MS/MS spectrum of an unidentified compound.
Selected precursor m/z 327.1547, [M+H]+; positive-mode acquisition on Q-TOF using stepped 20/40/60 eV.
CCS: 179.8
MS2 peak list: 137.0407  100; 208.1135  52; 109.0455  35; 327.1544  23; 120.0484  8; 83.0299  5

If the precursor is [M+H]+, then M = 327.1547 - 1.0073 = 326.1474 Da.
Formula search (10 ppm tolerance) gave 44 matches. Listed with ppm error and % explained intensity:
C16H23FN2O2S +3.1 ppm, 100%
C13H22ClF3N4 -3.3 ppm, 82%
C19H22N2OS +6.6 ppm, 80%
C11H18N8O4 +7.1 ppm, 76%
C13H19FN6O3 -8.7 ppm, 96%
The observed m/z 120.0484 matches C4H10NOS+, which is contained in C16H23FN2O2S and absent from C13H19FN6O3.
Taking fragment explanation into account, C16H23FN2O2S ranks highest (+3.1 ppm; RDBE 6).
Proposed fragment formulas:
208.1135 C12H15FNO+, loss of C4H9NOS
137.0407 C8H6FO+, loss of C8H18N2OS
120.0484 C4H10NOS+, loss of C12H14FNO
109.0455 C7H6F+, loss of C9H18N2O2S; fluorobenzyl
Assign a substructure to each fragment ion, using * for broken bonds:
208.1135 *C(C)(C)CNC(=O)c1ccc(C)c(F)c1
137.0407 *C(=O)c1ccc(C)c(F)c1
120.0484 *N1CCS(=O)CC1
109.0455 *c1ccc(C)c(F)c1
Annotation: c1(C(=O)NCC(C)(C)N2CCS(=O)CC2)ccc(C)c(F)c1, C16H23FN2O2S
